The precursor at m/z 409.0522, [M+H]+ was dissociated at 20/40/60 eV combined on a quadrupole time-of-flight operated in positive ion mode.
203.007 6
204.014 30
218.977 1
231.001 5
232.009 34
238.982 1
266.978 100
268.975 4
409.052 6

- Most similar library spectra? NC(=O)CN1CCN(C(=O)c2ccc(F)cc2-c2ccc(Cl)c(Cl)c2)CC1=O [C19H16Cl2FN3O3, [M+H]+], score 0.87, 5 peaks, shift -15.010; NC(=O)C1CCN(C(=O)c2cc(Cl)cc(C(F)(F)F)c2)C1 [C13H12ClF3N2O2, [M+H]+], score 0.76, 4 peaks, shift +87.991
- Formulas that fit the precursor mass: C19H15Cl2FN2O3 (+1.3 ppm), C16H11F2N4O5P (+3.5 ppm), C16H6F2N10S (-4.0 ppm), C11H13ClN6O9 (+4.1 ppm); 275 CHNOPSFCl formulas within 10 ppm
- Elemental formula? C19H15Cl2FN2O3
- Annotate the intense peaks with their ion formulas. 266.978 C13H6Cl2FO+, 231.001 C13H5ClFO+, 204.014 C12H6ClF+, 203.007 C12H5ClF+
- Elucidated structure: O=C(NCCN1C(=O)CCC1=O)c1ccc(F)cc1-c1ccc(Cl)c(Cl)c1
